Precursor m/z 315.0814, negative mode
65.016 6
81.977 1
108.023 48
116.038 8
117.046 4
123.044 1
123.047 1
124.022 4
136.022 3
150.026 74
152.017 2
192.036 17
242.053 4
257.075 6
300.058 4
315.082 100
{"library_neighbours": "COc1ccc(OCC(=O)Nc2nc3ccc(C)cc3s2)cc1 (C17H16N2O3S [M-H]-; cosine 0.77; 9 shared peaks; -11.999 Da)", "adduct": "[M-H]-", "candidate_formulas": "C16H16N2O3S (+1.6 ppm), C8H20N4O5S2 (+3.7 ppm), C12H20F3O2PS (+4.1 ppm), C11H14F2N6OS (-9.8 ppm), C9H17FN2O9 (-9.9 ppm); 64 CHNOPSFCl formulas within 10 ppm", "formula": "C16H16N2O3S", "smiles": "COc1ccc(OCC(=O)Nc2sc(C)c(C)c2C#N)cc1", "instrument": "Bruker timsTOF Pro 2", "collision_energy": "20/40/60 eV combined", "ccs": "180.4"}
